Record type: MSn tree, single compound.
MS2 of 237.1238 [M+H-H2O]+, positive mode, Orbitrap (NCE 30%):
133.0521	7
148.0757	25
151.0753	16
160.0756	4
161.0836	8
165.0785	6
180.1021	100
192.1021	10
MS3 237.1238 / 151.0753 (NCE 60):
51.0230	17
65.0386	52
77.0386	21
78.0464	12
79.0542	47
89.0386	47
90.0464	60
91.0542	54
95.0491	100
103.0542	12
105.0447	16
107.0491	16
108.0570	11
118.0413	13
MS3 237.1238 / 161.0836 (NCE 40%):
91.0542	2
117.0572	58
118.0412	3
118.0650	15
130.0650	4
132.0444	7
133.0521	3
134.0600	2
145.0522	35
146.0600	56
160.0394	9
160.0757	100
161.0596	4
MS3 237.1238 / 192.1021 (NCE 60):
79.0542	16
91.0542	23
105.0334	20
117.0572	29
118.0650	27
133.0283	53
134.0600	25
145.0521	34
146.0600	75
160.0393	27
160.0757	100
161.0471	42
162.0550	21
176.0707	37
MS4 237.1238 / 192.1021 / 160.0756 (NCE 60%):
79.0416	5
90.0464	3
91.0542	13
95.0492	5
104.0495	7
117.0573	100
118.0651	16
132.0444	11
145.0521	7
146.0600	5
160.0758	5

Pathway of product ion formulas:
C12H17N2O3+, minus C3H6N2O gives C9H11O2+
C12H17N2O3+, minus C2H6NO2 gives C10H11NO+
C12H17N2O3+, minus CH3NO gives C11H14NO2+, minus CH4O gives C10H10NO+
formula: C12H18N2O4
smiles: COc1ccc(OC)c(C(O)CNC(=O)CN)c1
name: midodrine
